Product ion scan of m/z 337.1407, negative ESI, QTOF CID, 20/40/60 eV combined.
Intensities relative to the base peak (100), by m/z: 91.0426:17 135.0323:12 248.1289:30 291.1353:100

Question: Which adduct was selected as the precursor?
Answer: [M+HCOO]-
Question: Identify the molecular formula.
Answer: C15H20N2O4
Question: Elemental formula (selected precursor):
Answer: C16H21N2O6-
Question: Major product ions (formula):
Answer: 291.1353 C15H19N2O4-, 248.1289 C14H18NO3-, 135.0323 C7H5NO2-, 91.0426 C6H5N-
Question: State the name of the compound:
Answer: 2-methoxycyclohexyl 3-(carbamoylamino)benzoate
Question: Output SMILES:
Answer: COC1CCCCC1OC(=O)c1cccc(NC(N)=O)c1
